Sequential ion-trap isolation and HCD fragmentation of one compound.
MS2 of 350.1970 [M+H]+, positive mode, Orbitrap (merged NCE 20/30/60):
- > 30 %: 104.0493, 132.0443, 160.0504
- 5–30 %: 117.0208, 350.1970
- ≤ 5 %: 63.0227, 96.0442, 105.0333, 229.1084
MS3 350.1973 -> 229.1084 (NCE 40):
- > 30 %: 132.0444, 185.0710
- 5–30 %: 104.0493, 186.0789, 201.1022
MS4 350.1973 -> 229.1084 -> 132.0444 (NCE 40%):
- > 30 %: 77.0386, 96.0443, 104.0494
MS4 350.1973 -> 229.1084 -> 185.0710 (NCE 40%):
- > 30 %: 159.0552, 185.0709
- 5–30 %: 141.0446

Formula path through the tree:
C20H24N5O+ -(C8H11N)-> C12H13N4O+ -(CH4N2)-> C11H9N2O+
Formula	C20H23N5O
Smiles	Cc1cccc(N2CCN(C(=O)c3ccc4c(c3)nnn4C)CC2)c1C
